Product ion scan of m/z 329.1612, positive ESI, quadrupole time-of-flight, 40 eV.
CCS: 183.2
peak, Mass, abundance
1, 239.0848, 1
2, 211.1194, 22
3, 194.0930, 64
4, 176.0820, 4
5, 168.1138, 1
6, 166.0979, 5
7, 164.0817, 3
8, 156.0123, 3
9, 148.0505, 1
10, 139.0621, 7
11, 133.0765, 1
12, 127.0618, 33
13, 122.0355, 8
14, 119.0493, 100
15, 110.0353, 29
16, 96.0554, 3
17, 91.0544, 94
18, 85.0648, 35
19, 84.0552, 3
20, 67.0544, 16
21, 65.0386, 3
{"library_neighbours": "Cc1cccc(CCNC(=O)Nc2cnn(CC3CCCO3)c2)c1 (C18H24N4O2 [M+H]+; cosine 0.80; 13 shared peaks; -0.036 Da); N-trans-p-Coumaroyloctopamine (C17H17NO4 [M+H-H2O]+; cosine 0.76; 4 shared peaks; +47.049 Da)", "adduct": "[M+H]+", "neutral_mass": "328.1535", "candidate_formulas": "C16H28Cl2F2 (+0.9 ppm), C17H20N4O3 (+1.2 ppm), C9H24N6O5S (+3.2 ppm), C15H17FN8 (-6.4 ppm), C13H26ClFN2O4 (-7.9 ppm); 46 CHNOPSFCl formulas within 10 ppm", "formula": "C17H20N4O3", "precursor_ion": "C17H21N4O3+", "diagnostic_ions": "91.0544 = benzyl/tropylium", "smiles": "O=C(Nc1cnn(CC2CCCO2)c1)NC1COc2ccccc21"}
